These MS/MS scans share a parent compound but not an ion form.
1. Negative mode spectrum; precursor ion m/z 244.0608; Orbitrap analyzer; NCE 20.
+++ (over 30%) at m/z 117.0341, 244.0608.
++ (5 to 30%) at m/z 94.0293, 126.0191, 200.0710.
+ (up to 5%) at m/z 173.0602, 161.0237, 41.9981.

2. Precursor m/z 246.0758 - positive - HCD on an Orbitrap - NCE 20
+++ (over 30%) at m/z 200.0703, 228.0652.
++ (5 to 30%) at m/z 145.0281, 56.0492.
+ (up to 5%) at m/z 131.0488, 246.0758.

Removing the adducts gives 245.0681 from 244.0608 as [M-H]-; 245.0685 from 246.0758 as [M+H]+.
Formula: C13H11NO4
Fragments: from the [M+H]+ precursor, 228.0652 C13H10NO3+, 200.0703 C12H10NO2+, 145.0281 C9H5O2+, 56.0492 C3H6N+
Smiles: O=C(NC1(C(=O)O)CC1)c1cc2ccccc2o1
